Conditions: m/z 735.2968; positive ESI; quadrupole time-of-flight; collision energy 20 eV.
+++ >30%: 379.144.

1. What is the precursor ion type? [2M+Na]+
2. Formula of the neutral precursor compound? C20H21FN2O3
3. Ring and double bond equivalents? 11
